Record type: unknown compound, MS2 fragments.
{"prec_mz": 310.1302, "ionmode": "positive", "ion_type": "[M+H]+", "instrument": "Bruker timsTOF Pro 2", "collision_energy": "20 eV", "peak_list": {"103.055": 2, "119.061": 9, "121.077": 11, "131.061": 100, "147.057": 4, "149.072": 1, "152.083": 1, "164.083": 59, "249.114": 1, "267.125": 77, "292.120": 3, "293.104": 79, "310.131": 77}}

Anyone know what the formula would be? C16H15N5O2. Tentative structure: c12ccccc1cnn2CC(=O)Nc1cccc(NC(N)=O)c1.
